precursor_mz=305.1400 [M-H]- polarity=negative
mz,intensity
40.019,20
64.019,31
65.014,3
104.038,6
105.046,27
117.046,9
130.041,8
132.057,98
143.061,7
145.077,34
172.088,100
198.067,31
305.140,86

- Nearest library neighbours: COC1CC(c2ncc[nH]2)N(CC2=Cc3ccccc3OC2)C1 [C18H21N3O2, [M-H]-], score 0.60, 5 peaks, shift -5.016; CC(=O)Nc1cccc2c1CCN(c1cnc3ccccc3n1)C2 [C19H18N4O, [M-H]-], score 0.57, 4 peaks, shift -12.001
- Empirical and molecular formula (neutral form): C18H18N4O
- Fragmentation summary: 172.088 C10H10N3-; 145.077 C9H9N2-; 132.057 C7H6N3-
- Compound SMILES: Cc1cc(NC2CCC(=O)NC2c2ccccc2)ncc1C#N
- Library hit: rac-4-methyl-6-{[(2R,3S)-6-oxo-2-phenylpiperidin-3-yl]amino}pyridine-3-carbonitrile
- MS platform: Orbitrap ID-X, MSn scans merged into one pseudo-MS2
- CE: merged NCE 20/30/40/60
